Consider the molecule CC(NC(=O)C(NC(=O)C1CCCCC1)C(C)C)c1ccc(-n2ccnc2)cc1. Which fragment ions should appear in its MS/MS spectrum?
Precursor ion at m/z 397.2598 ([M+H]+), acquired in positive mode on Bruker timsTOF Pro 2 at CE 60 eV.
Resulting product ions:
High: 144.0773; 171.0923; 172.0944; 186.1031; 214.0980 | Mid: 72.0811; 83.0857; 117.0699; 130.0653; 156.0682; 158.0843; 169.0766; 183.0792; 188.1185; 198.1028; 243.1241
